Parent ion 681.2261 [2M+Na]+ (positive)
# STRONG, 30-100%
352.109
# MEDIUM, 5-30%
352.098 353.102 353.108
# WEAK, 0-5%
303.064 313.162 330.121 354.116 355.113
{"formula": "C17H16FN3O3", "rdbe": "11", "instrument": "Bruker timsTOF Pro 2", "collision_energy": "40 eV", "ccs": "248.0"}
